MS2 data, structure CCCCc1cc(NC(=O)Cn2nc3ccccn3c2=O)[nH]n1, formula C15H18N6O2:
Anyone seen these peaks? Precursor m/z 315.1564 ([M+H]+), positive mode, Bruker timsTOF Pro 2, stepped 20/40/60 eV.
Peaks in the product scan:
{"peaks": [[78.0339, 70], [92.0370, 8], [95.0606, 41], [96.0591, 6], [105.0451, 10], [110.0353, 6], [120.0322, 9], [121.0395, 5], [122.0353, 7], [133.0400, 4], [136.0510, 6], [140.1188, 32], [148.0512, 100], [150.1031, 38], [152.1188, 13], [166.0982, 24], [176.0461, 6], [193.1088, 5], [221.1041, 42], [315.1569, 51]]}
CCS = 179.7
